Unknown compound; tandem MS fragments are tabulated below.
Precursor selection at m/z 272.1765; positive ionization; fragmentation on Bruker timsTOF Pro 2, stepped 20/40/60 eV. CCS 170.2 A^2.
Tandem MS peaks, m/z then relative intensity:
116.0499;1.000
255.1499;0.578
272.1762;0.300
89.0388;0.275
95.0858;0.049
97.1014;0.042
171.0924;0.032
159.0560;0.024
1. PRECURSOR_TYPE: [M+H]+
2. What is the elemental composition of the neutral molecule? C16H21N3O
3. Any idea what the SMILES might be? N#Cc1cccc(CNC2CCCCCC2C(N)=O)c1
